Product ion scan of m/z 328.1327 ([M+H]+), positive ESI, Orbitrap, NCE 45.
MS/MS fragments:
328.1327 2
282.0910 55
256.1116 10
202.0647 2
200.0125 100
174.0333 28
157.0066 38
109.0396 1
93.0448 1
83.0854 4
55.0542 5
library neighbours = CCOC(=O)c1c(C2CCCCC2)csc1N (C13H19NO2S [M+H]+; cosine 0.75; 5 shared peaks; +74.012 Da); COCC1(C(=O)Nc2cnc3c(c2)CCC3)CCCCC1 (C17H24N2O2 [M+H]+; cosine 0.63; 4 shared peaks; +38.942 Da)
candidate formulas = C14H21N3O4S (+0.4 ppm), C13H19FN5O2P (-1.9 ppm), C12H23FNO6P (+2.2 ppm), C11H22FN3O5S (-3.0 ppm); 25 CHNOPSFCl formulas within 5 ppm
formula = C14H21N3O4S
neutral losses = C2H6O (ethanol) to 282.0910
groups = sulfonamide, carbamate, pyridine
smiles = CCOC(=O)NS(=O)(=O)c1cnccc1NC1CCCCC1
